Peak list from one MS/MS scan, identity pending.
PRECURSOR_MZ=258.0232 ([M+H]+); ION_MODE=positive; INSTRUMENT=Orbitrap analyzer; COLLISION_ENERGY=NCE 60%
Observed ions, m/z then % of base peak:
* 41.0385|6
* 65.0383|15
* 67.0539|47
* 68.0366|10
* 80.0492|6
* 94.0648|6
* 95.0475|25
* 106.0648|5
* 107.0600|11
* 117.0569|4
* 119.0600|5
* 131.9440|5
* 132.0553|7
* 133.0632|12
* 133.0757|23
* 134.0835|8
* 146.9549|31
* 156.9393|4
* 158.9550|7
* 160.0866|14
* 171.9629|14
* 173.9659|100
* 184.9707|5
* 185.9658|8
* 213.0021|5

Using [M+H]+, the arithmetic 258.0232 - 1.0073 gives 257.0159 Da for M.
Elemental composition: C9H12BrN3O, -1.8 ppm, RDBE 5.
Fragment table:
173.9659 C4H5BrN3+, loss of C5H8O
160.0866 C9H10N3+, loss of BrH3O
95.0475 C4H5N3+, loss of C5H8BrO
67.0539 C5H7+, loss of C4H6BrN3O
65.0383 C5H5+, loss of C4H8BrN3O
Candidate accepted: OC1(CNc2ncncc2Br)CCC1, C9H12BrN3O.
